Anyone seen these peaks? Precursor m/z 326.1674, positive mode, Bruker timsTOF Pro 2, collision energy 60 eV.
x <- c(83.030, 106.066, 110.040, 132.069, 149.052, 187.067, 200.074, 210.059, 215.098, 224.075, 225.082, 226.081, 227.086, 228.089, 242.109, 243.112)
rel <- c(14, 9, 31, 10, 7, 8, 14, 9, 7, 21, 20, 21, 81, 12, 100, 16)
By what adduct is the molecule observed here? [M+H]+. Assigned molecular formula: C19H20FN3O. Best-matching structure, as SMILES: CC(=O)Nc1c(C)cccc1-c1nc2ccc(F)cc2n1C(C)C. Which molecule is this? N-{2-[6-fluoro-1-(propan-2-yl)-1H-1,3-benzodiazol-2-yl]-6-methylphenyl}acetamide.
